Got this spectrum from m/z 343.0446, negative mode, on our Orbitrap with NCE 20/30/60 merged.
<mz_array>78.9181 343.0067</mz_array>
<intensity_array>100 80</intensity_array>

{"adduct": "[M-H]-", "candidate_formulas": "C15H18Cl2N2OS (+0.5 ppm), C11H13N4O7P (-0.9 ppm), C9H7F3N10S (-2.7 ppm); 64 CHNOPSFCl formulas within 5 ppm", "formula": "C15H18Cl2N2OS"}
